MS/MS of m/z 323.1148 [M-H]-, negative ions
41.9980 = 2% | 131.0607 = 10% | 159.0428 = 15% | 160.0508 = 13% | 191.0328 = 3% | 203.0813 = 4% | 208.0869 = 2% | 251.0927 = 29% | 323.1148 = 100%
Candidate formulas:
C17H16N4O3 (-0.5 ppm), C10H22ClN6O2P (-3.0 ppm), C12H16F4N4O2 (+3.5 ppm), C14H22F2O4S (+4.3 ppm); 26 CHNOPSFCl formulas within 5 ppm
What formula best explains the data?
C17H16N4O3
What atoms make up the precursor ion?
C17H15N4O3-
Telltale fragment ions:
41.9980 = cyanate
What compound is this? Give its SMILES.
COCC(=O)Nc1ccc(-n2c(C)nc3ncccc3c2=O)cc1
Instrument:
Orbitrap ID-X
CE:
merged NCE 20/45/60
